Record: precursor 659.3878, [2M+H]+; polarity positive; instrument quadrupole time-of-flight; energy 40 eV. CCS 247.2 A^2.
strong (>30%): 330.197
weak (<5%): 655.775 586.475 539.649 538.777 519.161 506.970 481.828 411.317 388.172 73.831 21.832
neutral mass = 329.1903
formula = C19H24FN3O
precursor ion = C38H49F2N6O2+
fragments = 330.197 C19H25FN3O+
